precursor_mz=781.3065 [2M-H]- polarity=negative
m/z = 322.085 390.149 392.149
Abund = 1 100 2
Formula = C19H25N3O4S
Instrument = Bruker timsTOF Pro 2
Collision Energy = stepped 20/40/60 eV
Ccs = 278.0
